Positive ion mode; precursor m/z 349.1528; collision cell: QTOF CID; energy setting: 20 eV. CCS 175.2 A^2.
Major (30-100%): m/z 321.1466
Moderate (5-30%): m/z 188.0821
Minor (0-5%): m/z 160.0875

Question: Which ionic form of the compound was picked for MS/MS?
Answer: [M+H]+
Question: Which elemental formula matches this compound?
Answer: C17H16N8O
Question: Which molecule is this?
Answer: 1,3,6-trimethyl-N-[3-(1H-1,2,3,4-tetrazol-1-yl)phenyl]-1H-pyrazolo[3,4-b]pyridine-4-carboxamide
Question: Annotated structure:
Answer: c1(NC(=O)c2cc(C)nc3c2c(C)nn3C)cccc(-n2cnnn2)c1
